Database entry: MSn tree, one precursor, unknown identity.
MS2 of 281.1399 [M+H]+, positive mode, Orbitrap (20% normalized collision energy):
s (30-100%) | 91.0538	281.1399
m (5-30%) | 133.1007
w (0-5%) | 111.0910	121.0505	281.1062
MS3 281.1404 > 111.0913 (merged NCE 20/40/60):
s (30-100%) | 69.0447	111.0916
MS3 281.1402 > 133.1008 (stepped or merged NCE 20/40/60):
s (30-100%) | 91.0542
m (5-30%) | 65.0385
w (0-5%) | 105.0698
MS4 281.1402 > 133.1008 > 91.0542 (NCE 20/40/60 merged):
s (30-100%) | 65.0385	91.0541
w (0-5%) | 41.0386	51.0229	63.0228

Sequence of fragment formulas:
C16H17N4O+ -(C6H4N4O)-> C10H13+ -(C3H6)-> C7H7+
1. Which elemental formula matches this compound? C16H16N4O
2. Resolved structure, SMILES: CCC(Cc1ccccc1)c1nc(-c2ncccn2)no1
